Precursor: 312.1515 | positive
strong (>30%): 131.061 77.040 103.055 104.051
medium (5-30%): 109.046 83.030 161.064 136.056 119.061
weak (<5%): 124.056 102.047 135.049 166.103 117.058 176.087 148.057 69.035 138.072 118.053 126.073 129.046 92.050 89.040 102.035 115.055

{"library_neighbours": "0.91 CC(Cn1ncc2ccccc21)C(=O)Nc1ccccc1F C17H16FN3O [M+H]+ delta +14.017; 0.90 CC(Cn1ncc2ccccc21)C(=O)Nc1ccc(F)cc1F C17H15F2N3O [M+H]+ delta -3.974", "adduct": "[M+H]+", "formula": "C18H18FN3O", "precursor_ion": "C18H19FN3O+", "fragments": "161.064 C10H8FN+, 136.056 C8H7FN+, 109.046 C7H6F+", "diagnostic_ions": "109.046 = fluorobenzyl", "smiles": "Cc1ccc(F)cc1NC(=O)C(C)Cn1ncc2ccccc21", "instrument": "Bruker timsTOF Pro 2", "collision_energy": "60 eV", "ccs": "176.1"}
